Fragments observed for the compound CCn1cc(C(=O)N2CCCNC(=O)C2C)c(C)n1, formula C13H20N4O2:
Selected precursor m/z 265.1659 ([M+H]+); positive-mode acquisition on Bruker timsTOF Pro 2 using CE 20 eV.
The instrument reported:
109.0403 ... 3 <C5H5N2O+> | 127.0875 ... 4 <C6H11N2O+> | 137.0718 ... 100 <C7H9N2O+> | 180.1139 ... 2 <C9H14N3O+> | 194.1293 ... 30 <C10H16N3O+> | 237.1714 ... 16 <C12H21N4O+> | 265.1665 ... 7 <C13H21N4O2+>
Ion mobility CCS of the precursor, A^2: 162.6
